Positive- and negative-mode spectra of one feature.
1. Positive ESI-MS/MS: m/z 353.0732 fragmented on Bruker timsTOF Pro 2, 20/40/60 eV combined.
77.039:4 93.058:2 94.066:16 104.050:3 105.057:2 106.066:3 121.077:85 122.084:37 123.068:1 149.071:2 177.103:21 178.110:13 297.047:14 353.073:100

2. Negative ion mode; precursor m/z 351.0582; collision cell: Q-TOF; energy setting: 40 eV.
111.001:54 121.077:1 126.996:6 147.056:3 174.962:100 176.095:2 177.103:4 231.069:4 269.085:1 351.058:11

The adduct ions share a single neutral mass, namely 352.0659 from 353.0732 as [M+H]+; 352.0655 from 351.0582 as [M-H]-.
FORMULA: C16H17ClN2O3S
FRAGMENTS: from the [M-H]- precursor, 177.103 C10H13N2O-, 174.962 C6H4ClO2S-, 111.001 C6H4Cl-
SMILES: CCC(=O)Nc1cccc(NS(=O)(=O)c2ccc(Cl)cc2)c1C
